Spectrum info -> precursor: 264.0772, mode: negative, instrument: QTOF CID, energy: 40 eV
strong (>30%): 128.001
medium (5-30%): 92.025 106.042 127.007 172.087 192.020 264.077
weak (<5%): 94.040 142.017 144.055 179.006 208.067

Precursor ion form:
[M-H]-
Based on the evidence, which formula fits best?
C10H12ClN7
Structure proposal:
Clc1cnc(N2CCCC(c3nnn[nH]3)C2)nc1
